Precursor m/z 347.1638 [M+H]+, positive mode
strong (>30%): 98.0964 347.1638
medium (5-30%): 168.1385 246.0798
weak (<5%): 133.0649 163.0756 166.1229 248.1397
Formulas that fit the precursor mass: C14H24FN4O3P (-1.4 ppm), C18H23ClN4O (+1.4 ppm), C15H24ClFN4O2 (-1.9 ppm), C14H28ClFO6 (+2.0 ppm); 31 CHNOPSFCl formulas within 5 ppm. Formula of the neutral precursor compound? C18H23ClN4O. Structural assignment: Clc1cnc2nc(NC3CCN(CC4CCOC4)CC3)ccc2c1. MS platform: Orbitrap ID-X. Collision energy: 20% (normalized).
